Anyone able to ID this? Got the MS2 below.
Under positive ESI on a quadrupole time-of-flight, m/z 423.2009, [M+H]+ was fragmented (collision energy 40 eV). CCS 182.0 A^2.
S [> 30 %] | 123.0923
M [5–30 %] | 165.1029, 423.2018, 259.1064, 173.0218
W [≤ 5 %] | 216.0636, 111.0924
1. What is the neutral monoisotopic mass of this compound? 422.1930
2. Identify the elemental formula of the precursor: C21H26F3N4O2+
3. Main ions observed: 259.1064 C12H14F3N2O+; 216.0636 C10H9F3NO+; 173.0218 C8H4F3O+
4. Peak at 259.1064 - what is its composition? C12H14F3N2O+
5. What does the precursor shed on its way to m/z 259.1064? C9H12N2O
6. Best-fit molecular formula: C21H25F3N4O2
7. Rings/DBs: 10
8. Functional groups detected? amide, benzene ring, piperazine, pyrazole, trifluoromethyl
9. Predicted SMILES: Cc1nn(C)c(C)c1CCC(=O)N1CCN(C(=O)c2cccc(C(F)(F)F)c2)CC1
10. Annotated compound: 1-{4-[3-(trifluoromethyl)benzoyl]piperazin-1-yl}-3-(1,3,5-trimethyl-1H-pyrazol-4-yl)propan-1-one
